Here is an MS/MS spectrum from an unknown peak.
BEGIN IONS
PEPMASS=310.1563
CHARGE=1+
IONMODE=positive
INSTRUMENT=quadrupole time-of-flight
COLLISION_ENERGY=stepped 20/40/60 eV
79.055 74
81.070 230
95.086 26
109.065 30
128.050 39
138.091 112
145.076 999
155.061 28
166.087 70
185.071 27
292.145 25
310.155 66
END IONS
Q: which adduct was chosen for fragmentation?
[M+H]+
Proposed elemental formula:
C18H19N3O2
Give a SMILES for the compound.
O=C(CNC(=O)C1CC=CCC1)Nc1cccc2cccnc12
